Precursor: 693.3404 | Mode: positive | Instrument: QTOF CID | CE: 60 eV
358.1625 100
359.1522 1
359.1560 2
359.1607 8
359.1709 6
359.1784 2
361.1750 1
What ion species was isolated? [2M+Na]+
Which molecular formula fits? C19H21N5O
Label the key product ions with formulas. 358.1625 C19H21N5NaO+
